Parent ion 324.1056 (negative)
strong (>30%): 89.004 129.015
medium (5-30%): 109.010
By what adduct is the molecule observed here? [M-H]-
Neutral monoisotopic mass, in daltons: 325.1126
Possible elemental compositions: C16H17F2NO4 (+1.0 ppm), C13H18F3NO5 (-2.6 ppm), C12H19N7S2 (-4.5 ppm), C14H25ClFNS2 (+8.5 ppm), C8H18F3N3O7 (+9.8 ppm); 50 CHNOPSFCl formulas within 10 ppm
Formula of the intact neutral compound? C16H17F2NO4
Assigned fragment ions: 129.015 C6H3F2O-; 109.010 C6H2FO-; 89.004 C6HO-
RDBE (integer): 8
Report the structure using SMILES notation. OC(=O)C1CC1C(=O)N1CCC(Oc2ccc(F)cc2F)CC1
Instrument: Bruker timsTOF Pro 2
Energy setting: 60 eV
Collision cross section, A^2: 175.3
